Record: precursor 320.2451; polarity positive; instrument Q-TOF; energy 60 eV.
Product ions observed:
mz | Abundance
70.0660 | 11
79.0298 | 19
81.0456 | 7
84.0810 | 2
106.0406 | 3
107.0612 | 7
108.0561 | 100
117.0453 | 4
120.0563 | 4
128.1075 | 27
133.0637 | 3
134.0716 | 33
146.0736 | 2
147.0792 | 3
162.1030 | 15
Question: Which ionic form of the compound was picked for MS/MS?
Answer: [M+H]+
Question: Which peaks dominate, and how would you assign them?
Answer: 162.1030 C9H12N3+; 134.0716 C7H8N3+; 128.1075 C7H14NO+; 108.0561 C5H6N3+; 107.0612 C6H7N2+; 81.0456 C4H5N2+; 79.0298 C4H3N2+; 70.0660 C4H8N+
Question: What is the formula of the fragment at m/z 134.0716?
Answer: C7H8N3+
Question: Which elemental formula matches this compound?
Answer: C17H29N5O
Question: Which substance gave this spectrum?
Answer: N-methyl-N-[2-(3-methylmorpholin-4-yl)ethyl]-1-(pyrazin-2-yl)piperidin-4-amine
Question: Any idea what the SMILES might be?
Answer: CC1COCCN1CCN(C)C1CCN(c2cnccn2)CC1
